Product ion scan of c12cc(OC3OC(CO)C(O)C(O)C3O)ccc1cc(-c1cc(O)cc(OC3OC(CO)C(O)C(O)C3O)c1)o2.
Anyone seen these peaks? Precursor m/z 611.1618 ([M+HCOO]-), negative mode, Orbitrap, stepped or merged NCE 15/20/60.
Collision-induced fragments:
565.154 3 C26H29O14-
403.101 26 C20H19O9-
241.050 100 C14H9O4-
240.042 10 C14H8O4-
199.039 4 C12H7O3-
197.060 3 C13H9O2-
